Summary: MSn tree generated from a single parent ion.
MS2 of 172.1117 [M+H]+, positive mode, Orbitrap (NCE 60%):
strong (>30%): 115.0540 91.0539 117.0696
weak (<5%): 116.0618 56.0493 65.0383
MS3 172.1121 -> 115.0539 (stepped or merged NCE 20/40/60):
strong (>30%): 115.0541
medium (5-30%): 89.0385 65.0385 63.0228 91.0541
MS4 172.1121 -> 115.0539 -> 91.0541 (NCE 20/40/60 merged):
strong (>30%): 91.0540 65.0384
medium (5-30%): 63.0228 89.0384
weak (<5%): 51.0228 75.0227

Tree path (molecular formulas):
C12H14N+ -(C3H7N)-> C9H7+ -(C2)-> C7H7+
{"formula": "C12H13N", "class": "Indanes", "smiles": "C#CCNC1CCc2ccccc21", "name": "rasagiline"}
